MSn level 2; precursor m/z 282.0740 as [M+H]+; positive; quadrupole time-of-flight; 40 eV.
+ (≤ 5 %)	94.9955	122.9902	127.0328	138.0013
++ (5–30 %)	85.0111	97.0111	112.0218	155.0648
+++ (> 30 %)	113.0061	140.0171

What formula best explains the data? C12H15N3OS2. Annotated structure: CC(C)c1cnc(NCc2cc(C(N)=O)cs2)s1.
